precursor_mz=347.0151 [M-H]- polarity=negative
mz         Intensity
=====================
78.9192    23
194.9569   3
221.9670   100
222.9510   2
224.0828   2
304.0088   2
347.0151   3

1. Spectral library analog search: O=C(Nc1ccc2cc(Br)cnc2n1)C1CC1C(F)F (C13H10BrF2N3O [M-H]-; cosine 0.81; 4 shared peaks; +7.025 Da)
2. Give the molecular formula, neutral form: C14H13BrN4O2
3. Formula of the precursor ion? C14H12BrN4O2-
4. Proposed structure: O=C1CC(C(=O)Nc2ccc3cc(Br)cnc3n2)CCN1
5. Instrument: Bruker timsTOF Pro 2
6. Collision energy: 40 eV
7. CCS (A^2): 175.4
